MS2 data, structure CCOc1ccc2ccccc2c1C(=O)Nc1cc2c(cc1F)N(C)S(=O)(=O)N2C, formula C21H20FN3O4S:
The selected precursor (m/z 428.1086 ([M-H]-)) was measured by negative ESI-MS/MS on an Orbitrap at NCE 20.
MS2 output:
strong (>30%): 364.146
medium (5-30%): 314.093 315.101 342.124 344.140
weak (<5%): 316.109 336.115 344.070
